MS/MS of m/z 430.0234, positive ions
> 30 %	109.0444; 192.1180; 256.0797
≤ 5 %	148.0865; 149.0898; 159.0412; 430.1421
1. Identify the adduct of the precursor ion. [M+H]+
2. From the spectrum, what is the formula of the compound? C16H17BrFN3O3S
3. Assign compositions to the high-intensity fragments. 256.0797 C12H15FNO2S+, 109.0444 C7H6F+
4. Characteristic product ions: 109.0444 = fluorobenzyl
5. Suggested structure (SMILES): O=S(=O)(Cc1ccc(F)cc1)N1CCCC(Oc2ncc(Br)cn2)C1
6. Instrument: Orbitrap ID-X
7. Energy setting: stepped or merged NCE 15/20/60
